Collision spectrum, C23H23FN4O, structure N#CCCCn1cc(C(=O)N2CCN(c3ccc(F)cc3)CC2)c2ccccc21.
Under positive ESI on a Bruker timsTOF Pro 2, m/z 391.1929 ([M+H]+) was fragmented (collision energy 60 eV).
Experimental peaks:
weak: 158.060 [C10H8NO+]; 156.082; 157.053; 89.040; 170.061 [C11H8NO+]; 155.062; 166.066
medium: 116.051; 143.038; 130.066; 129.061; 143.074
strong: 211.087 [C13H11N2O+]; 144.045 [C9H6NO+]
